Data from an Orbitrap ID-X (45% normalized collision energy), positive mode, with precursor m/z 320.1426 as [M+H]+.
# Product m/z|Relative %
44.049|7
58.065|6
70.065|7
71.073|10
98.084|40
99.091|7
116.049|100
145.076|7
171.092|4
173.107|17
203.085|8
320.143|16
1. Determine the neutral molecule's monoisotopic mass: 319.1354
2. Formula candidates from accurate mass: C16H21N3O2S (-0.4 ppm), C14H15F2N7 (-1.2 ppm), C9H21N9S2 (-2.5 ppm), C11H16F3N7O (-4.8 ppm); 23 CHNOPSFCl formulas within 5 ppm
3. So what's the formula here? C16H21N3O2S
4. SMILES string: N#Cc1cccc(CN2CCCN(S(=O)(=O)C3CC3)CC2)c1
